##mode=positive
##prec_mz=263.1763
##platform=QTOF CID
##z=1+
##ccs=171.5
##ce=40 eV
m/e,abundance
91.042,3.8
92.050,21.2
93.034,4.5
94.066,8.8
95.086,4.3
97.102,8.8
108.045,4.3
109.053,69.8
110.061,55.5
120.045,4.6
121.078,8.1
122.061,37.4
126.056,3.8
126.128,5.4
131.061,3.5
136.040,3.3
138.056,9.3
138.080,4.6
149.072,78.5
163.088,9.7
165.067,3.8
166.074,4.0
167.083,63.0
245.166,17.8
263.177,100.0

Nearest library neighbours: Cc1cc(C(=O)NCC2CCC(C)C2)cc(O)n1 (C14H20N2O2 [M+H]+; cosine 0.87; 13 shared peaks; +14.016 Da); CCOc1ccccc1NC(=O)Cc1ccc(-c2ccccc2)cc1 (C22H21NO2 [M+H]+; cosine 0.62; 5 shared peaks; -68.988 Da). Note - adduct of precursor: [M+H]+. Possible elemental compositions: C13H27O3P (-2.9 ppm), C15H22N2O2 (+3.4 ppm), C14H27ClO2 (-3.6 ppm), C8H19FN8O (+9.3 ppm), C12H26N2O2S (-9.4 ppm); 8 CHNOPSFCl formulas within 10 ppm. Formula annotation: C15H22N2O2. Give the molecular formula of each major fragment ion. 167.083 C8H11N2O2+; 149.072 C8H9N2O+; 110.061 C6H8NO+; 109.053 C6H7NO+; 92.050 C6H6N+. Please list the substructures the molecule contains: amide, pyridine. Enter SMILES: Cc1cc(C(=O)N(C)CC2CCCCC2)cc(=O)[nH]1. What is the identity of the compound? N-(cyclohexylmethyl)-2-hydroxy-N,6-dimethylpyridine-4-carboxamide.
